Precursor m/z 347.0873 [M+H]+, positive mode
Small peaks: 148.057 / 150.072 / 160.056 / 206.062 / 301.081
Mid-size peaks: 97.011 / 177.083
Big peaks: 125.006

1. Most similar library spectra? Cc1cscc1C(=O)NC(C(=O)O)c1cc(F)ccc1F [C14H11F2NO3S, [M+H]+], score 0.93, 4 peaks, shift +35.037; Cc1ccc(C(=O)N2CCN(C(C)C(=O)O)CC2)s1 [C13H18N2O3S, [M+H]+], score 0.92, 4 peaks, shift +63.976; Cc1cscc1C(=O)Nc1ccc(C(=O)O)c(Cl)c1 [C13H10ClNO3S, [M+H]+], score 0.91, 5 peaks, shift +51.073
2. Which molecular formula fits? C17H15FN2O3S
3. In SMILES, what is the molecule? Cc1ccsc1C(=O)NC(Cc1c[nH]c2cc(F)ccc12)C(=O)O
4. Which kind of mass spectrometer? Bruker timsTOF Pro 2
5. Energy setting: stepped 20/40/60 eV
